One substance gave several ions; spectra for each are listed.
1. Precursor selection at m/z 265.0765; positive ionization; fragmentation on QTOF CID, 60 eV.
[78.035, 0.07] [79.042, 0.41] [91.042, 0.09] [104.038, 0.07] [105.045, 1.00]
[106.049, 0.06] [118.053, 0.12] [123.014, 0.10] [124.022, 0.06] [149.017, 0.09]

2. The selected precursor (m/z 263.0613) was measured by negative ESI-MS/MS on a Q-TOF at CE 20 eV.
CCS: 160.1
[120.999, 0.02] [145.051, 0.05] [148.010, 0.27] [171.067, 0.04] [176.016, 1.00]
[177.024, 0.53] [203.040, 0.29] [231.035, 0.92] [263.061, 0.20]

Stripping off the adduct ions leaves 264.0692 from 265.0765 as [M+H]+; 264.0686 from 263.0613 as [M-H]-.
Q: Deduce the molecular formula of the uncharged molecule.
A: C11H12N4O2S
Q: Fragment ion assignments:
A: from the [M+H]+ precursor, 79.042 C5H5N+; 78.035 C5H4N+
Q: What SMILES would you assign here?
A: C(C)(Sc1n[nH]c(-c2cccnc2)n1)C(=O)OC
